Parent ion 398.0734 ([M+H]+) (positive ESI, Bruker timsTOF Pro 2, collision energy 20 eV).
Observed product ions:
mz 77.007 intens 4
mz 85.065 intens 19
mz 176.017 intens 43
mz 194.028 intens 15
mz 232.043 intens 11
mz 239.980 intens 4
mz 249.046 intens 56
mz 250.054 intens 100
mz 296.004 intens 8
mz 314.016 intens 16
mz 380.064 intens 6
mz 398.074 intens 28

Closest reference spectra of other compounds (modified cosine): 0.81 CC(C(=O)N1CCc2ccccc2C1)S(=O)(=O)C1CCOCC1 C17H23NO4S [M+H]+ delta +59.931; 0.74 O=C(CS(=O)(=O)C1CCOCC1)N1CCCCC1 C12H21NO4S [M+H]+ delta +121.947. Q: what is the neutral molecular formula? C17H19NO6S2. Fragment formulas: 314.016 C12H12NO5S2+; 250.054 C12H12NO3S+; 194.028 C9H8NO2S+; 176.017 C9H6NOS+; 85.065 C5H9O+. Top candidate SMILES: CC(C(=O)Nc1ccc2sc(C(=O)O)cc2c1)S(=O)(=O)C1CCOCC1. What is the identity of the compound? 5-[2-(oxane-4-sulfonyl)propanamido]-1-benzothiophene-2-carboxylic acid.
